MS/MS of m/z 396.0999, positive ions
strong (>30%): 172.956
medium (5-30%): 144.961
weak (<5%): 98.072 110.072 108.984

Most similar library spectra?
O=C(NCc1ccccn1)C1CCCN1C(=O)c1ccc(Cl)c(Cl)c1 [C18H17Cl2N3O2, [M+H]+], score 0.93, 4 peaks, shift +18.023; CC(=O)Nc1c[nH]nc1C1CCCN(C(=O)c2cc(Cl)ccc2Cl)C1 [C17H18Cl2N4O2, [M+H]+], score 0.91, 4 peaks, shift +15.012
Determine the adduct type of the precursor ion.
[M+H]+
Candidate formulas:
C21H10FN7O (-1.2 ppm), C24H9N7 (+1.7 ppm), C17H19Cl2N5O2 (+2.6 ppm), C9H23Cl2N7O4S (+4.3 ppm), C13H22F4NO4PS (-4.3 ppm); 178 CHNOPSFCl formulas within 10 ppm
Which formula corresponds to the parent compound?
C17H19Cl2N5O2
Putative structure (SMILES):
Cc1nnc(CNC(=O)C2CCCN2C(=O)c2cc(Cl)ccc2Cl)n1C
Instrument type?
Bruker timsTOF Pro 2
Energy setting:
60 eV
CCS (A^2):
190.3
